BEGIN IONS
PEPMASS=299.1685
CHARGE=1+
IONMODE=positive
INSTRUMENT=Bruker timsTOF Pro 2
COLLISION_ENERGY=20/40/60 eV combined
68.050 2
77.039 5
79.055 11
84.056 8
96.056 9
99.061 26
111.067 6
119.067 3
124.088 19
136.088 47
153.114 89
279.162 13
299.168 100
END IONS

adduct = [M+H]+
neutral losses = FH (hydrogen fluoride) to 279.162
formula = C14H20F2N4O
smiles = Cc1nnc(CNC(=O)C2CCC(F)(F)CC2)n1C1CC1
